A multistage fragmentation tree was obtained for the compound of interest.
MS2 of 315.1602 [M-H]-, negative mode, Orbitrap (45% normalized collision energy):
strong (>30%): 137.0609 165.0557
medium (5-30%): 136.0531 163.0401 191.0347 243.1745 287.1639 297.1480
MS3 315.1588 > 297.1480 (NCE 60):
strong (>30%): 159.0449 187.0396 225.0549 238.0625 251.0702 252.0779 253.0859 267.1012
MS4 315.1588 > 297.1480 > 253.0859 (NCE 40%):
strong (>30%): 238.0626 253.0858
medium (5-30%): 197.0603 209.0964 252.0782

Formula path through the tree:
C19H23O4- -(H2O)-> C19H21O3- -(C3H8)-> C16H13O3-
1. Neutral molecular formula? C19H24O4
2. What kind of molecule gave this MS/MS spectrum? Organic oxygen compounds > Organooxygen compounds > Carbonyl compounds
3. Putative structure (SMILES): CCC(C)C=C(C)C=CC(=O)Cc1cc(O)c(C)c(O)c1C=O
4. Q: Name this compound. 6-[(3E,5E,7S)-5,7-dimethyl-2-oxonona-3,5-dienyl]-2,4-dihydroxy-3-methylbenzaldehyde
